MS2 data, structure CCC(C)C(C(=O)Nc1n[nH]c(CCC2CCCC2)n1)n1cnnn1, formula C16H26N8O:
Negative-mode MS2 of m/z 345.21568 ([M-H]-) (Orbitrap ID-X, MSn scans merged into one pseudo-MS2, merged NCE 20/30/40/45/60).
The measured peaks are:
strong (>30%): 179.12994 [C9H15N4-] 205.10928 [C10H13N4O-] 317.20905 247.19252 [C14H23N4-] 122.02341 [C4H2N4O-]
medium (5-30%): 178.12223 [C9H14N4-] 96.04410 [C3H4N4-] 204.12538 345.21468 [C16H25N8O-] 260.13880 109.07705 41.99836 [CNO-] 275.18748 [C15H23N4O-]
weak (<5%): 135.03123 [C5H3N4O-] 94.05360 [C5H6N2-] 66.00966 [C2N3-]
